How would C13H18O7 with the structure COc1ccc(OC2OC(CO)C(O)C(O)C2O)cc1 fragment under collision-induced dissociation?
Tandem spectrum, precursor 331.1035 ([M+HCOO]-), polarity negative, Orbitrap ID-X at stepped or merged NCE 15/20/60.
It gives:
[
• 44.9977 = 100%
• 161.0448 = 7%
• 331.1028 = 6%
]
